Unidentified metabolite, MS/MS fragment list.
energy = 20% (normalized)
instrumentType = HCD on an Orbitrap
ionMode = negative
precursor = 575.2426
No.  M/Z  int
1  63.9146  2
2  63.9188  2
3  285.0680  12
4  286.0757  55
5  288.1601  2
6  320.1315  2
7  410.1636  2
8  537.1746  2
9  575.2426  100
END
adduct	[M-H]-
neutral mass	576.2519
fragments	286.0757 C13H12N5OS-
formula	C30H36N6O4S
smiles	c1(Cc2nn(C)c(=O)c3ccccc23)nnc(SCCCCCCCC(=O)Nc2cccc(C(=O)OCC)c2)n1C
name	IL-15-IN-1
